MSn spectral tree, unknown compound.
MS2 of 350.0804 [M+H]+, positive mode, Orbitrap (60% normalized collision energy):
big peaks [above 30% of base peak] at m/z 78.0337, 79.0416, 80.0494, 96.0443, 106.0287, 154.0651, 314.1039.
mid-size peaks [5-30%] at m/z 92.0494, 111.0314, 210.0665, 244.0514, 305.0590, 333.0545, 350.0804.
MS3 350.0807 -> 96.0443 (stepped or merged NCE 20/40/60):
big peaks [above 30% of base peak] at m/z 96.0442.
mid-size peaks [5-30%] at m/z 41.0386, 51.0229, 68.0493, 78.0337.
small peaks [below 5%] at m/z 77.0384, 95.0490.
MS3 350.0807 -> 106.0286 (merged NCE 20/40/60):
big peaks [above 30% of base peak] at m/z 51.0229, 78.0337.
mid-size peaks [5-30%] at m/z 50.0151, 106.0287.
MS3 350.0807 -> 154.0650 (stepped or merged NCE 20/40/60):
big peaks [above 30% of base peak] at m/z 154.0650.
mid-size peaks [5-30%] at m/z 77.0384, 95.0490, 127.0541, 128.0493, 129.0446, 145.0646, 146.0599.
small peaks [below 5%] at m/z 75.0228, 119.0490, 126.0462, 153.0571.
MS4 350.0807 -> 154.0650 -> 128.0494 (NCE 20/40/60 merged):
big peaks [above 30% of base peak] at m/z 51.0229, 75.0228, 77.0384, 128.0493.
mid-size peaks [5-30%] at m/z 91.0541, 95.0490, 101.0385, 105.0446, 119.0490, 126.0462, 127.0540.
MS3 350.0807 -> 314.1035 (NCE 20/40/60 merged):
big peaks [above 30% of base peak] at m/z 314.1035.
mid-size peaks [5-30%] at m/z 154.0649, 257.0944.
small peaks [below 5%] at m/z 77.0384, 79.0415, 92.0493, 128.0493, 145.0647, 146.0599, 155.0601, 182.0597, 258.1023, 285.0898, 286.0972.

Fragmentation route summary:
C18H13ClN5O+ -(C12H9ClN4)-> C6H4NO+
C18H13ClN5O+ -(ClH)-> C18H12N5O+
Candidate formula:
C18H12ClN5O
Canonical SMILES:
n1cccc(C(=O)Nc2cc3nn(-c4ccccc4)nc3cc2Cl)c1
Molecule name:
N-(6-chloro-2-phenyl-2H-benzotriazol-5-yl)pyridine-3-carboxamide
